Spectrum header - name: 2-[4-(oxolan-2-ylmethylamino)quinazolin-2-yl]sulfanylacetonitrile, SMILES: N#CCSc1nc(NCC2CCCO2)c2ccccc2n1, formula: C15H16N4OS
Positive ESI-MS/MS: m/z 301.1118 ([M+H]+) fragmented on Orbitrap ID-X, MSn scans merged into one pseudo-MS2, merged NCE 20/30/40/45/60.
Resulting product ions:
Intense, above 30% of base peak at m/z 43.0177 [C2H3O+] 119.0603 177.0355 [C8H7N3S+] 202.0433 [C10H8N3S+] 217.0542 [C10H9N4S+] 230.1288 [C13H16N3O+] 301.1116 [C15H17N4OS+].
Moderate, 5-30% at m/z 57.0697 [C4H9+] 65.0385 [C5H5+] 67.0540 [C5H7+] 85.0644 [C5H9O+] 92.0493 118.0524 148.0213 190.0431 [C9H8N3S+].
